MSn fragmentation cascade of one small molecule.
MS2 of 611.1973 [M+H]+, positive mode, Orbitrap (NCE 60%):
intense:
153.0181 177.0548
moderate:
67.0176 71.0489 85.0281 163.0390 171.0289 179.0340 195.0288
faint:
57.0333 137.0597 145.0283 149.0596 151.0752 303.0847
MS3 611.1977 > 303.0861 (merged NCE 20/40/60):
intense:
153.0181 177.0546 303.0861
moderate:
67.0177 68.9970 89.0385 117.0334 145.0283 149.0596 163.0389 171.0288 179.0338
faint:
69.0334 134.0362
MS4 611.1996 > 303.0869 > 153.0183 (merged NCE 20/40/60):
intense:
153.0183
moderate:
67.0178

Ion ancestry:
C28H35O15+ -(C12H20O9)-> C16H15O6+ -(C9H10O2)-> C7H5O4+
Q: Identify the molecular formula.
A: C28H34O15
Q: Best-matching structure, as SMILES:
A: COc1ccc(C2CC(=O)c3c(O)cc(OC4OC(COC5OC(C)C(O)C(O)C5O)C(O)C(O)C4O)cc3O2)cc1O
Q: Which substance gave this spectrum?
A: hesperidin
